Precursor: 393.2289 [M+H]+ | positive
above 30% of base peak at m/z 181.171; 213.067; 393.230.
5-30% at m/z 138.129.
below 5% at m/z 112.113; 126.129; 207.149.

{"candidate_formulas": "C23H28N4O2 (+1.0 ppm), C18H29ClN8 (+3.2 ppm), C20H38ClO3P (-7.9 ppm), C28H28N2 (-9.2 ppm); 54 CHNOPSFCl formulas within 10 ppm", "formula": "C23H28N4O2", "fragments": "213.067 C12H9N2O2+; 181.171 C11H21N2+; 138.129 C9H16N+", "rdbe": "12", "name": "1-cyclopropyl-N-(2-phenoxypyridin-4-yl)-decahydro-1,6-naphthyridine-6-carboxamide", "smiles": "c1ccccc1Oc1cc(NC(=O)N2CCC3C(CCCN3C3CC3)C2)ccn1", "instrument": "Bruker timsTOF Pro 2", "collision_energy": "20 eV", "ccs": "204.2"}
